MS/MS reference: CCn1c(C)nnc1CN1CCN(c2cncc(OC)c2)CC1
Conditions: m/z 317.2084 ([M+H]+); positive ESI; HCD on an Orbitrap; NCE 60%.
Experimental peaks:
strong (>30%): 70.0650 [C4H8N+] 163.0865 [C9H11N2O+]
medium (5-30%): 135.0551 [C7H7N2O+] 191.1053 [C10H13N3O+] 42.0338 [C2H4N+] 108.0443 [C6H6NO+] 126.0548
weak (<5%): 206.1289 [C11H16N3O+] 148.0630 [C8H8N2O+] 82.0650 [C5H8N+] 176.0819 [C9H10N3O+]
